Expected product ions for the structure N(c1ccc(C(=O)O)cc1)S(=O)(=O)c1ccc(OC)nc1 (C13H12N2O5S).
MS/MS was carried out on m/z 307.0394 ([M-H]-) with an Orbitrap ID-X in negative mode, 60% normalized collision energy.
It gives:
92.0500	100	C6H6N-
92.0136	68	C5H2NO-
184.0635	61
183.0557	46
50.0031	39
91.0422	31	C6H5N-
108.0086	28
144.0448	27
